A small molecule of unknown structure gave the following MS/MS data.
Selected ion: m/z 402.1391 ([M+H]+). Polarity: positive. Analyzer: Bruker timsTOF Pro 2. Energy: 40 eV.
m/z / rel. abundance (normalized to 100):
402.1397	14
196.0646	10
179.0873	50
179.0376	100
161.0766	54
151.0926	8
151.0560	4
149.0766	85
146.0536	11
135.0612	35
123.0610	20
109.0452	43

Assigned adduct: [M+H]+. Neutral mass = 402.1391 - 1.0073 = 401.1318 Da.
Of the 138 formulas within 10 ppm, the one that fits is C21H21ClFN3O2 (+3.0 ppm, RDBE 12).
Main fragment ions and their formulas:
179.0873 C11H12FO+, loss of C10H10ClN3O
179.0376 C9H8ClN2+, loss of C12H14FNO2
161.0766 C11H10F+, loss of C10H12ClN3O2
151.0926 C10H12F+, loss of C11H10ClN3O2
149.0766 C10H10F+, loss of C11H12ClN3O2
146.0536 C10H7F+, loss of C11H15ClN3O2
135.0612 C9H8F+, loss of C12H14ClN3O2
123.0610 C8H8F+, loss of C13H14ClN3O2
109.0452 C7H6F+, loss of C14H16ClN3O2; fluorobenzyl
Explained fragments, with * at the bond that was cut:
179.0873 *C1(c2cccc(F)c2)CCOCC1
179.0376 *Cc1nc2cccc(Cl)c2n1C
Hit: N-[(7-chloro-1-methyl-1H-1,3-benzodiazol-2-yl)methyl]-4-(3-fluorophenyl)oxane-4-carboxamide, C21H21ClFN3O2, Cn1c(CNC(=O)C2(c3cccc(F)c3)CCOCC2)nc2cccc(Cl)c21
